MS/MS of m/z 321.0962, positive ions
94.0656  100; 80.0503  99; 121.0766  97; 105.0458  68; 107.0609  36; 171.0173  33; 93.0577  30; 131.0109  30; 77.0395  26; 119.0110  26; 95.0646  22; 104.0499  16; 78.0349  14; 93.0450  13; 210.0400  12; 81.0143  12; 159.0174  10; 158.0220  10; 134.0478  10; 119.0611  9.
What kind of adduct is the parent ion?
[M+H]+
Suggest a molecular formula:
C15H11F3N4O
Determine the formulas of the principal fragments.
171.0173 C7H2F3N2+, 131.0109 C6H2F3+, 107.0609 C6H7N2+, 104.0499 C7H6N+, 94.0656 C6H8N+
Which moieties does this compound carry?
benzene ring; pyrazole; aryl fluoride
Assigned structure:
Cn1cc(C2CC2c2nc(-c3cc(F)c(F)c(F)c3)no2)cn1
Instrument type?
Bruker timsTOF Pro 2
Collision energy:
60 eV
Collision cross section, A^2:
185.3
